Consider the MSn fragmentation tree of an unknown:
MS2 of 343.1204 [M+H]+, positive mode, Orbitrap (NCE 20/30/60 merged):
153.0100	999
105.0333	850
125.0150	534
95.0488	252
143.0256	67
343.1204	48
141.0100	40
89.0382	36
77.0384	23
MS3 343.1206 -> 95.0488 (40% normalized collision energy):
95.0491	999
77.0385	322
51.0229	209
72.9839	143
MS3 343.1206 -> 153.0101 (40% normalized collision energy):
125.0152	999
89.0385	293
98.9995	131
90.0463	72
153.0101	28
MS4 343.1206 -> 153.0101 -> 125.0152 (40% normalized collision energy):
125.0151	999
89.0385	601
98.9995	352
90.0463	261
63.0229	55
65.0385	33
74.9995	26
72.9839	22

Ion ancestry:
C19H20ClN2O2+ -(C11H14N2O)-> C8H6ClO+ -(CO)-> C7H6Cl+
Q: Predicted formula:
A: C19H19ClN2O2
Q: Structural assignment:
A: Cc1ccc(Cl)cc1C(=O)N1CCN(C(=O)c2ccccc2)CC1
